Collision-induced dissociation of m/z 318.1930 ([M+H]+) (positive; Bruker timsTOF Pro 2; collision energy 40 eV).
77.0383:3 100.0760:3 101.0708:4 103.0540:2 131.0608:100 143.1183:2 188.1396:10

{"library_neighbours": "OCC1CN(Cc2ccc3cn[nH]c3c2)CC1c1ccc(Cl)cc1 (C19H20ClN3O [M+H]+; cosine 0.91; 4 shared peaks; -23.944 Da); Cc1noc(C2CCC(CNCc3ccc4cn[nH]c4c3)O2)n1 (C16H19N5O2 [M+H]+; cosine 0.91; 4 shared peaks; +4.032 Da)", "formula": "C16H23N5O2", "smiles": "CN(CC(N)=O)CC1CN(Cc2ccc3cn[nH]c3c2)CCO1", "name": "2-[({4-[(1H-indazol-6-yl)methyl]morpholin-2-yl}methyl)(methyl)amino]acetamide"}
